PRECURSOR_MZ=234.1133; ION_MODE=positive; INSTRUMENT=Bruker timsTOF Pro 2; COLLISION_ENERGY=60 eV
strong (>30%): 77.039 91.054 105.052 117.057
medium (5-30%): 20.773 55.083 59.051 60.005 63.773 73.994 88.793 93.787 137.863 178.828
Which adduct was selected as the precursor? [M+H-H2O]+. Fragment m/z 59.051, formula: C3H7O+. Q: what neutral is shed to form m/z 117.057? C5H9O3. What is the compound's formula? C13H17NO4. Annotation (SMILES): COCCC(=O)Nc1cc(C(=O)O)c(C)cc1C.
